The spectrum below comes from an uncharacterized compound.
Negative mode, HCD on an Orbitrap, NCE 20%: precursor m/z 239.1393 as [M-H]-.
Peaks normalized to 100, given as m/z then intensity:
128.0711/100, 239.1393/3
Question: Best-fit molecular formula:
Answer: C12H20N2O3
Question: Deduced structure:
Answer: O=C(O)C1CCCN(C(=O)NC2CCCC2)C1
Question: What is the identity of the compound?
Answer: 1-(cyclopentylcarbamoyl)piperidine-3-carboxylic acid
